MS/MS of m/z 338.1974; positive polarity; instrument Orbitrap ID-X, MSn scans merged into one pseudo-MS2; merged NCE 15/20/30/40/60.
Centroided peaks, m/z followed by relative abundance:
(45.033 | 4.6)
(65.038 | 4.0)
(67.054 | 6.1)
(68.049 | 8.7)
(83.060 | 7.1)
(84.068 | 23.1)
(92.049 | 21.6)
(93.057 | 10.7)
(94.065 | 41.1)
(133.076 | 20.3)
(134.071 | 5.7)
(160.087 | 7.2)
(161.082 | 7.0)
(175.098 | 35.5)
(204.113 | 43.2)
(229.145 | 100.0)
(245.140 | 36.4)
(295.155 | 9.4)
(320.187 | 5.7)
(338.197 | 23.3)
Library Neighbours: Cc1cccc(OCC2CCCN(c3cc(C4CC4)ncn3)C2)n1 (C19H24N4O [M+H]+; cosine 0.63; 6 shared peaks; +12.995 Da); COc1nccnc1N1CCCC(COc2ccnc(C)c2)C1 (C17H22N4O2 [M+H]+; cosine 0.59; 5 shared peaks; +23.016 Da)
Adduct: [M+H]+
Formula: C19H23N5O
Rdbe: 11
Groups: amide; tertiary amine; pyridine; piperazine; pyrimidine
Smiles: Cc1cc(C(=O)N2CCN(Cc3cccnc3)CC2)nc(C2CC2)n1
